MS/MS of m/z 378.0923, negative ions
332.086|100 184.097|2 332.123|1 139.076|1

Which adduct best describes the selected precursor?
[M+HCOO]-
Provide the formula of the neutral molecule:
C15H18ClF2NO3
Note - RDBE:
6
Canonical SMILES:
O=C(NC(CCO)C1CCOCC1)c1cc(F)c(F)cc1Cl
Instrument:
Orbitrap ID-X
CE:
15% (normalized)
